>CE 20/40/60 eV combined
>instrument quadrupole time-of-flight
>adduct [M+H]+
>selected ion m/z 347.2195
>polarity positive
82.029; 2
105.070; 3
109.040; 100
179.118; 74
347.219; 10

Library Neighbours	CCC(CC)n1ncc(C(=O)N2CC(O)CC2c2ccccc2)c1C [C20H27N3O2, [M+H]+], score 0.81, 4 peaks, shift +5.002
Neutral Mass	346.2117
Candidate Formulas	C17H26N6O2 (+1.4 ppm), C17H34N2OS2 (+2.8 ppm), C22H28F2O (+4.0 ppm), C21H30O4 (-6.3 ppm); 28 CHNOPSFCl formulas within 10 ppm
Formula	C17H26N6O2
Precursor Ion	C17H27N6O2+
Rdbe	8
Groups	amide; piperidine; pyrazole
Smiles	CCC(CC)n1ncc(C(=O)N2CCCC(c3nc(=O)[nH][nH]3)C2)c1C
